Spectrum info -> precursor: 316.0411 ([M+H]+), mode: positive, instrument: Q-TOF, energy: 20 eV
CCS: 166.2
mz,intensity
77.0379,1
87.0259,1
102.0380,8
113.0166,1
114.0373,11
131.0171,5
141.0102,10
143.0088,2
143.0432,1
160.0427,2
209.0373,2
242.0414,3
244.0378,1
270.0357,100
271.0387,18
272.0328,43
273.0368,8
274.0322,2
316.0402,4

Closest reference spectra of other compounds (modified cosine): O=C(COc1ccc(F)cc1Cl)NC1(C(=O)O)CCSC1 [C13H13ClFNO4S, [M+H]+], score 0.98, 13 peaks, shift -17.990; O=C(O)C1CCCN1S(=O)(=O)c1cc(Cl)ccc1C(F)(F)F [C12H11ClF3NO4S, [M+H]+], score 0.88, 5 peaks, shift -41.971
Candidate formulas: C16H7F2NO4 (-1.6 ppm), C13H14ClNO4S (+2.0 ppm), C11H13N3O4S2 (-2.9 ppm), C7H14F4NO4PS (+6.7 ppm), C9H10N5O6P (-9.7 ppm); 76 CHNOPSFCl formulas within 10 ppm
Composition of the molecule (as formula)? C13H14ClNO4S
Structure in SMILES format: O=C(COc1ccccc1Cl)NC1(C(=O)O)CCSC1
